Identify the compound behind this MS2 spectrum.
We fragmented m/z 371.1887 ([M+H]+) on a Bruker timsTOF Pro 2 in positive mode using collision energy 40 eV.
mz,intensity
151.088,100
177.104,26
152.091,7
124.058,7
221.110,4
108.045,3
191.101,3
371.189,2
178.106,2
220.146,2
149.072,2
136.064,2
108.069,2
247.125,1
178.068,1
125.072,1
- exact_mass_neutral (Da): 370.1805
- What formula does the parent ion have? C20H24FN4O2+
- Which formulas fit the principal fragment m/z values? 124.058 C7H7FN+
- Calculated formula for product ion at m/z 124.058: C7H7FN+
- How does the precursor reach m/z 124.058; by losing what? C13H17N3O2
- Predicted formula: C20H23FN4O2
- DBE: 11
- Functional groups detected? lactam; methoxy; tertiary amine; aniline nitrogen; benzene ring; pyridine; piperazine
- Molecular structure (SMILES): COc1ccnc(N2CCN(C3CCN(c4ccccc4F)C3=O)CC2)c1
